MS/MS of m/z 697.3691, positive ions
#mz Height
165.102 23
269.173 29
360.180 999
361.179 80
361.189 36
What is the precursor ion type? [2M+Na]+. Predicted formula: C19H23N5O. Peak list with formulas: 360.180 C19H23N5NaO+. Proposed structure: NC(=O)C1c2ccccc2CCN1Cc1nnc(C2CC2)n1C1CC1. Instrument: Bruker timsTOF Pro 2. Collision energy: 40 eV. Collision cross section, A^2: 258.1.
